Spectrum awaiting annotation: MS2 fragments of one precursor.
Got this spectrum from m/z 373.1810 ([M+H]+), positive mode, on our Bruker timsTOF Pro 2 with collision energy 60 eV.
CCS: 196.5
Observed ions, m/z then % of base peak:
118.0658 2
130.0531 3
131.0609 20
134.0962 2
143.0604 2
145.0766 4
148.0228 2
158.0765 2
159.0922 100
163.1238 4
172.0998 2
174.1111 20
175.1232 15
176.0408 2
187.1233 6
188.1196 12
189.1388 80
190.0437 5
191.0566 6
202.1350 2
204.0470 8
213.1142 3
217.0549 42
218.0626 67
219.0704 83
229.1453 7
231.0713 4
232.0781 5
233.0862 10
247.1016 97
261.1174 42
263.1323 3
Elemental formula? C18H24N6OS. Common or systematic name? N,N-diethyl-4-(5-{[(5-ethyl-1,2,4-oxadiazol-3-yl)methyl]sulfanyl}-4-methyl-4H-1,2,4-triazol-3-yl)aniline. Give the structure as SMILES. CCc1nc(CSc2nnc(-c3ccc(N(CC)CC)cc3)n2C)no1.
